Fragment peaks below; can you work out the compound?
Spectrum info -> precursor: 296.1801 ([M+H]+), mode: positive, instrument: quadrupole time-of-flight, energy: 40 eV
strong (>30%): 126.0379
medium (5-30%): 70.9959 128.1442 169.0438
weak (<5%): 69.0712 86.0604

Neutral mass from [M+H]+: 296.1801 - 1.0073 = 295.1728 Da.
Formula: C15H25N3OS, +3.4 ppm, RDBE 5 (one of 16 candidates at 10 ppm).
Going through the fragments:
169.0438 C7H9N2OS+, loss of C8H17N
128.1442 C8H18N+, loss of C7H8N2OS
126.0379 C6H8NS+, loss of C9H18N2O
Proposed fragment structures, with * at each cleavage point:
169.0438 *C(=O)NCc1csc(CC)n1
128.1442 *N(CC1CCC1)C(C)C
126.0379 *Cc1csc(CC)n1
Matched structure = 3-(cyclobutylmethyl)-1-[(2-ethyl-1,3-thiazol-4-yl)methyl]-3-(propan-2-yl)urea, C15H25N3OS, CCc1nc(CNC(=O)N(CC2CCC2)C(C)C)cs1
